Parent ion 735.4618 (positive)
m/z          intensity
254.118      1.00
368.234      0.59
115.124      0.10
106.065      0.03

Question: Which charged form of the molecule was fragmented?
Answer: [2M+H]+
Question: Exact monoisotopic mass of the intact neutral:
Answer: 367.2260
Question: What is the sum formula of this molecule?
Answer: C22H29N3O2
Question: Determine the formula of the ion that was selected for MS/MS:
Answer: C44H59N6O4+
Question: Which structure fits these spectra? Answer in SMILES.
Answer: CCN1CCN(Cc2ccc(NC(=O)CCOc3ccccc3)cc2)CC1
Question: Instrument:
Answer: Bruker timsTOF Pro 2
Question: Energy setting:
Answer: 40 eV
Question: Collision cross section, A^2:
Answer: 273.2
